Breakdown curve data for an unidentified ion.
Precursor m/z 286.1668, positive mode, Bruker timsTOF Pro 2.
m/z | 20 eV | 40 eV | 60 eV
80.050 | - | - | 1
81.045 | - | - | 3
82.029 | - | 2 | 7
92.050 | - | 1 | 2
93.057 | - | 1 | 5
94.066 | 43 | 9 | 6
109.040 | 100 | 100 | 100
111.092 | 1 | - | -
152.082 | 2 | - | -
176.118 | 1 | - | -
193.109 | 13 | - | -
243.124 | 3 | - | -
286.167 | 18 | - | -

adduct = [M+H]+
formula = C15H19N5O
smiles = Cn1cc(C(=O)N2CCN(Cc3cccnc3)CC2)cn1
